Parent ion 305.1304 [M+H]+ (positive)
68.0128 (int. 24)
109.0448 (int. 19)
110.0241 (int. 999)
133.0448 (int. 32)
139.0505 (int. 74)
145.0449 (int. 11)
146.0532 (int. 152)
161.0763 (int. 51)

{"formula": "C16H17FN2O3", "fragments": "146.0532 C10H7F+; 139.0505 C6H7N2O2+; 110.0241 C5H4NO2+", "rdbe": "9", "name": "N-{[(2R,3S)-2-(4-fluorophenyl)oxolan-3-yl]methyl}-5-methyl-1,3-oxazole-4-carboxamide", "smiles": "Cc1ocnc1C(=O)NCC1CCOC1c1ccc(F)cc1", "instrument": "Bruker timsTOF Pro 2", "collision_energy": "40 eV", "ccs": "167.4"}
